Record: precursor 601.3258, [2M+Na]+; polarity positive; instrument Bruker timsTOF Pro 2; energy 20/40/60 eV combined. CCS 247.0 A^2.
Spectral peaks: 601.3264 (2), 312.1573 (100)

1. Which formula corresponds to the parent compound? C17H23NO3
2. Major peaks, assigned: 312.1573 C17H23NNaO3+
